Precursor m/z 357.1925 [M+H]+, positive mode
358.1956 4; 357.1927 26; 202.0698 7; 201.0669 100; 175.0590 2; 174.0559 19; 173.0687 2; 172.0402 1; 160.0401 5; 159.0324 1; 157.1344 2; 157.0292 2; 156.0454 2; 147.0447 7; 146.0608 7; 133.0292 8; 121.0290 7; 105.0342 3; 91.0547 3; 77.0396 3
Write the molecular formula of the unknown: C19H24N4O3. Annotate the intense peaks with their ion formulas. 201.0669 C11H9N2O2+; 174.0559 C10H8NO2+; 160.0401 C9H6NO2+; 147.0447 C9H7O2+; 146.0608 C9H8NO+; 133.0292 C8H5O2+; 121.0290 C7H5O2+; 91.0547 C7H7+. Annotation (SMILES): Cn1cc(Oc2ccccc2C(=O)N2CCN(C3CCOC3)CC2)cn1. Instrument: Bruker timsTOF Pro 2. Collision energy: 20/40/60 eV combined. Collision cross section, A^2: 180.2.
